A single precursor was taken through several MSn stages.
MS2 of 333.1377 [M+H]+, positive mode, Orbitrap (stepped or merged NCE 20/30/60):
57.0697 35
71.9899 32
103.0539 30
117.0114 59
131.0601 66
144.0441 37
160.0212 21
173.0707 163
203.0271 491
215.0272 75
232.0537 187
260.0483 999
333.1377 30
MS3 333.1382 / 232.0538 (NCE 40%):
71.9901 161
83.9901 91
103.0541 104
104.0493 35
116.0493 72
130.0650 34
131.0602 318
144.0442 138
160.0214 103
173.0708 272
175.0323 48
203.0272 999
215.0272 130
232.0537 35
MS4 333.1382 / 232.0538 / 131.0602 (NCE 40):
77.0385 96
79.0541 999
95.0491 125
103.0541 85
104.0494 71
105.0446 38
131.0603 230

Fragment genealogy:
C16H21N4O2S+, minus C5H11NO gives C11H10N3OS+
Molecular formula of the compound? C16H20N4O2S
Structure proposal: CC(C)(C)NC(=O)CSc1nc(=O)c(-c2ccccc2)c(N)[nH]1
